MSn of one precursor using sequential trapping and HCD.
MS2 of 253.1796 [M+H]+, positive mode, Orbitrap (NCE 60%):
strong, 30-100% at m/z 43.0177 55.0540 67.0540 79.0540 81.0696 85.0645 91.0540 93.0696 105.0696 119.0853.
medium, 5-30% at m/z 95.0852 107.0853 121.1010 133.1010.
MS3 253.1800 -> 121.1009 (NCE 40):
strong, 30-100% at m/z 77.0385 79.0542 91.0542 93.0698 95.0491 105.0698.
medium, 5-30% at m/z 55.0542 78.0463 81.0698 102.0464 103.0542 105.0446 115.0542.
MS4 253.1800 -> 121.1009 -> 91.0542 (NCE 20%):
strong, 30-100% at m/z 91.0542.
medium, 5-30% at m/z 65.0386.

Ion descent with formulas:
C15H25O3+ -(C6H12O3)-> C9H13+ -(C2H6)-> C7H7+
Formula: C15H24O3
Smiles: C=C(C=CC(CCC(=O)O)C(C)C)CCC(C)=O
